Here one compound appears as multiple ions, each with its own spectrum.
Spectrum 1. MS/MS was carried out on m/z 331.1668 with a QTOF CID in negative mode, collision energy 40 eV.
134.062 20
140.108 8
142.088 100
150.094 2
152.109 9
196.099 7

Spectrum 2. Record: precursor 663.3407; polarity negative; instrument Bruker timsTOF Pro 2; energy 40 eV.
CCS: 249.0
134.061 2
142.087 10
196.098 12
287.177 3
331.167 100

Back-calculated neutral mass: 332.1741 from 331.1668 as [M-H]-, 332.1740 from 663.3407 as [2M-H]-.
Question: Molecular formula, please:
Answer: C18H24N2O4
Question: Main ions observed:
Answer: from the [M-H]- precursor, 196.099 C10H14NO3-, 152.109 C9H14NO-, 142.088 C7H12NO2-, 140.108 C8H14NO-, 134.062 C8H8NO-
Question: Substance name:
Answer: 1-{3-[(2-methylphenyl)formamido]propanamido}cyclohexane-1-carboxylic acid
Question: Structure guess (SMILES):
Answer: Cc1ccccc1C(=O)NCCC(=O)NC1(C(=O)O)CCCCC1
